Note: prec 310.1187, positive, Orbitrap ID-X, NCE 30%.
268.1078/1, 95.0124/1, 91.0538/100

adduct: [M+H]+
neutral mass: 309.1113
candidate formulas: C17H15N3O3 (+0.3 ppm), C9H16F5N3O3 (+0.8 ppm), C9H19N5O5S (+2.4 ppm), C12H18F3N3OS (-2.7 ppm), C12H16ClN7O (+3.0 ppm); 20 CHNOPSFCl formulas within 5 ppm
formula: C17H15N3O3
precursor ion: C17H16N3O3+
fragments: 91.0538 C7H7+
diagnostic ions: 91.0538 = benzyl/tropylium
smiles: O=C1CC(c2noc(-c3ccco3)n2)CN1Cc1ccccc1
